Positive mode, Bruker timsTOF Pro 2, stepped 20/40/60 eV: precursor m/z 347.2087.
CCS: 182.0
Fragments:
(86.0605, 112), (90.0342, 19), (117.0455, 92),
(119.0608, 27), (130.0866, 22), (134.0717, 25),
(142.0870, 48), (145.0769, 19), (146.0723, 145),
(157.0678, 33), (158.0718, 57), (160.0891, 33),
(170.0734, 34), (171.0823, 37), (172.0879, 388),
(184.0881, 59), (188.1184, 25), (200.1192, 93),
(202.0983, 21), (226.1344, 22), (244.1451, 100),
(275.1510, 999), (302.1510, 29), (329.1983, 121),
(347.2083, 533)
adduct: [M+H]+
formula: C18H26N4O3
smiles: Cc1ccnc(N2CC(COCC(=O)N(C)C)OC(C)(C)C2)c1C#N
